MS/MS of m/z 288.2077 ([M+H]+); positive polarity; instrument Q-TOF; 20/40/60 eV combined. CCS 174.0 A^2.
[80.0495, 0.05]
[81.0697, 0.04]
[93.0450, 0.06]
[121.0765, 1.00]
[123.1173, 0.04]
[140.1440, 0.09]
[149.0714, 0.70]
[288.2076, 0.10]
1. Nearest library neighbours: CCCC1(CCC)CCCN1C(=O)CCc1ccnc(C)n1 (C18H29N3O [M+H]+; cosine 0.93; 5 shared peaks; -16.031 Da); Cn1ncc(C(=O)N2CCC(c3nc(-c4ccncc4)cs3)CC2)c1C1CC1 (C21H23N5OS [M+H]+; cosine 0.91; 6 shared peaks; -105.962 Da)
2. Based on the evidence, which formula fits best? C17H25N3O
3. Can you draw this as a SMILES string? Cc1nccc(CCC(=O)N2CC3(CCC3)C2C(C)C)n1
